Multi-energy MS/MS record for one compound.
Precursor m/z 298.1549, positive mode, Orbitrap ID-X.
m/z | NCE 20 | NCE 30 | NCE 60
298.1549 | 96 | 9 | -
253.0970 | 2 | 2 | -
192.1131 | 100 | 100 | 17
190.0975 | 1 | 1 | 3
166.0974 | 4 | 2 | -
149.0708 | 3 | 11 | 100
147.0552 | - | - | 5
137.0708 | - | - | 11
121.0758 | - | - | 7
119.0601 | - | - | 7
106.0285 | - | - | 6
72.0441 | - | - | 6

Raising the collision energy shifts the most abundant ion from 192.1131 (C10H14N3O+) to 149.0708 (C8H9N2O+).
{"adduct": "[M+H]+", "fragments": "192.1131 C10H14N3O+; 149.0708 C8H9N2O+; 137.0708 C7H9N2O+", "formula": "C17H19N3O2", "smiles": "c12ccccc1OCCN(c1ccc(C(=O)N(C)C)cn1)C2"}
